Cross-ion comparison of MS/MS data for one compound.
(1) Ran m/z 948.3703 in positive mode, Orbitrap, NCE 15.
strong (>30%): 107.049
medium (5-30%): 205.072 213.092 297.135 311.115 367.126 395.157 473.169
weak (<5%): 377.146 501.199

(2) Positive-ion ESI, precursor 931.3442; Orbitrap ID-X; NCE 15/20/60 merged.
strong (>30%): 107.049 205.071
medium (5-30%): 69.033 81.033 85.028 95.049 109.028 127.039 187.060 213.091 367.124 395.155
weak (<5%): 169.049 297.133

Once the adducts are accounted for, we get 930.3365 from 948.3703 as [M+NH4]+; 930.3369 from 931.3442 as [M+H]+.
Formula	C42H58O23
Fragments	from the [M+H]+ precursor, 205.071 C8H13O6+; 127.039 C6H7O3+; 107.049 C7H7O+; 85.028 C4H5O2+; 69.033 C4H5O+
Class	Organic oxygen compounds / Organooxygen compounds
Smiles	CC(=O)OCC1OC(OC(CC(=O)OCc2ccc(OC3OC(CO)C(O)C(O)C3O)cc2)(CC(C)C)C(=O)OCc2ccc(OC3OC(CO)C(O)C(O)C3O)cc2)C(O)C(O)C1O
Name	Gymnoside III
